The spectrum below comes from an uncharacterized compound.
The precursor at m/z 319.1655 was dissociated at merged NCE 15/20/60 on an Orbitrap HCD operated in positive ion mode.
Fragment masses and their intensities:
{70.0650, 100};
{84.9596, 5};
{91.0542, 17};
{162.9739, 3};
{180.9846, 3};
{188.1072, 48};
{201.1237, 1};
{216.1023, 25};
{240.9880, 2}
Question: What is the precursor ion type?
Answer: [M+H]+
Question: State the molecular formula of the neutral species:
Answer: C17H22N2O4
Question: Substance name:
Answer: Noopept
Question: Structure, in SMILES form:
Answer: CCOC(=O)CNC(=O)C1CCCN1C(=O)Cc1ccccc1
